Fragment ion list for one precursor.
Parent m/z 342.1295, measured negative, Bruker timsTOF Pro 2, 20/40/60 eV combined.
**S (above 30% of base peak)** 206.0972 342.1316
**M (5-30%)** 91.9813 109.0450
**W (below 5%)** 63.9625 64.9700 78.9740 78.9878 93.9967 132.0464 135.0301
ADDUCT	[M-H]-
FORMULA	C15H22FN3O3S
SMILES	CS(=O)(=O)NCCN1CCN(C(=O)Cc2ccccc2F)CC1
NAME	N-(2-{4-[2-(2-fluorophenyl)acetyl]piperazin-1-yl}ethyl)methanesulfonamide
